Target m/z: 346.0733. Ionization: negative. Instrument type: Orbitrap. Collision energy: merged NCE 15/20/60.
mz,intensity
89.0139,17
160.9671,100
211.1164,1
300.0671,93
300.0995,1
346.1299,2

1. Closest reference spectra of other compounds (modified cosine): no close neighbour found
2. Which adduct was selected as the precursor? [M+HCOO]-
3. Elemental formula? C13H17Cl2N3O
4. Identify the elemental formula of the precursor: C14H18Cl2N3O3-
5. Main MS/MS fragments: 300.0671 C13H16Cl2N3O-, 89.0139 C5HN2-
6. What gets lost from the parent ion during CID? CH2O2 (formic acid from the adduct) to 300.0671
7. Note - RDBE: 6
8. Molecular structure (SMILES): O=C(Nc1cc(Cl)nc(Cl)c1)NC1CCCCCC1
